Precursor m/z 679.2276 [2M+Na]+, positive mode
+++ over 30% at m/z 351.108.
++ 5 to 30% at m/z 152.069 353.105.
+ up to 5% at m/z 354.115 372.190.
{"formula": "C15H21ClN2O4", "smiles": "c1c(Cl)c(C)cc(NC(=O)CN(CC(=O)O)C(C)C)c1OC", "instrument": "Bruker timsTOF Pro 2", "collision_energy": "20/40/60 eV combined", "ccs": "244.1"}
